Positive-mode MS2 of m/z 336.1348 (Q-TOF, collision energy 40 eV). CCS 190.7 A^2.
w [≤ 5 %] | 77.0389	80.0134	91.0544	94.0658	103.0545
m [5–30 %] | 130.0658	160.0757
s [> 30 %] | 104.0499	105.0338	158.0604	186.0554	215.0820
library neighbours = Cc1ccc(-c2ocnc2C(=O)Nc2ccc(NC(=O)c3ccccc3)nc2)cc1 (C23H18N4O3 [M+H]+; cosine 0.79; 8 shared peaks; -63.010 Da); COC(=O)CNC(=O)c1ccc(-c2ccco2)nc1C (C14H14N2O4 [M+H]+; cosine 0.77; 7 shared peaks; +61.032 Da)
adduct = [M+H]+
candidate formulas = C19H17N3O3 (+1.6 ppm), C9H15F2N9O3 (+2.8 ppm), C17H22NO4P (-3.3 ppm), C13H19F2N3O5 (-5.2 ppm), C12H25F3NO2PS (-6.1 ppm); 58 CHNOPSFCl formulas within 10 ppm
formula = C19H17N3O3
precursor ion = C19H18N3O3+
fragments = 215.0820 C12H11N2O2+; 186.0554 C11H8NO2+; 160.0757 C10H10NO+; 158.0604 C10H8NO+; 130.0658 C9H8N+; 105.0338 C7H5O+; 104.0499 C7H6N+
diagnostic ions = 77.0389 = phenyl
smiles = c1(-c2ccccc2)nc(C)c(C(=O)NCC(=O)Nc2ccccc2)o1
